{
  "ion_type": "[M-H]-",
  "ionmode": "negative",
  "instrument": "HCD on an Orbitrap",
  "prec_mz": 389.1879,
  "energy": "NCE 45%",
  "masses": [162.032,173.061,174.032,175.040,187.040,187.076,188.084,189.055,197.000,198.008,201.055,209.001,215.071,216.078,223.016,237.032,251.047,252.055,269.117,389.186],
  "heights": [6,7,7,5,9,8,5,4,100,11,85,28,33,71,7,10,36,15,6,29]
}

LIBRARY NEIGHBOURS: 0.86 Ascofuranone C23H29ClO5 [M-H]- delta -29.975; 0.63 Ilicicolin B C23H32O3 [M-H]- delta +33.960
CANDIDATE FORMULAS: C17H32ClN4O2P (+0.1 ppm), C23H31ClO3 (-2.6 ppm), C12H30N4O10 (-2.6 ppm), C14H32F2N4O2S2 (+4.4 ppm); 42 CHNOPSFCl formulas within 5 ppm
FORMULA: C23H31ClO3
NAME: Ilicicolin A
SMILES: CC(C)=CCCC(C)=CCCC(C)=CCc1c(O)c(Cl)c(C)c(C=O)c1O
